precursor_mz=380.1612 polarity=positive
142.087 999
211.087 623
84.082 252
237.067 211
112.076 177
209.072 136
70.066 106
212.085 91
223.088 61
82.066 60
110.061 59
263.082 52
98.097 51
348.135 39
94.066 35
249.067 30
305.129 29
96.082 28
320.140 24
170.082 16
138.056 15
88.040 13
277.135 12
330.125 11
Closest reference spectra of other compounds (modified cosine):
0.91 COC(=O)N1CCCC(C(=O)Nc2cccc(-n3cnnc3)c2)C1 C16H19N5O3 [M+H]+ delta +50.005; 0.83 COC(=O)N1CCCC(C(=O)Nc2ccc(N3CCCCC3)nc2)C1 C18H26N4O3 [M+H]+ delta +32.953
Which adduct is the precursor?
[M+H]+
Determine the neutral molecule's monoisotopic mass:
379.1532
Which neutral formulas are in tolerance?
C15H27Cl2N5O2 (-0.7 ppm), C21H21N3O4 (+1.9 ppm), C14H18FN9O3 (+6.0 ppm); 93 CHNOPSFCl formulas within 10 ppm
Deduce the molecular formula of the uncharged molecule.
C21H21N3O4
Any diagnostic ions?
84.082 = tetrahydropyridinium (piperidine type)
Report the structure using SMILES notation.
COC(=O)N1CCCC(C(=O)Nc2ccc(-c3nc4ccccc4o3)cc2)C1
Common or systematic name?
methyl 3-{[4-(1,3-benzoxazol-2-yl)phenyl]carbamoyl}piperidine-1-carboxylate
Instrument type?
Bruker timsTOF Pro 2
CE:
40 eV
CCS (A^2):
195.6
